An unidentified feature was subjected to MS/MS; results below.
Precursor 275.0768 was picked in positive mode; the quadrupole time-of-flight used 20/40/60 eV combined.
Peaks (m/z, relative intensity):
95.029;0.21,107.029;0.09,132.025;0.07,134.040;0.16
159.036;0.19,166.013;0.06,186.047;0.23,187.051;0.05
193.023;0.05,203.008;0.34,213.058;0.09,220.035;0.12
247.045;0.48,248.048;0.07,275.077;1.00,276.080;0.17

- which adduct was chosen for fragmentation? [M+H]+
- neutral_monoisotopic_mass: 274.0688
- Give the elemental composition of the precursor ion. C13H12FN4S+
- Which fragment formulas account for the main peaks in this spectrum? 247.045 C11H8FN4S+; 213.058 C11H6FN4+; 95.029 C6H4F+
- What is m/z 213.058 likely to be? C11H6FN4+
- So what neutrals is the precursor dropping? C2H4 (ethylene) to 247.045
- Formula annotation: C13H11FN4S
- IHD? 10
- What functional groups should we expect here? thioether; benzene ring; pyrazole; pyrimidine; aryl fluoride
- Deduced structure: CCSc1ncnc2c1cnn2-c1ccc(F)cc1
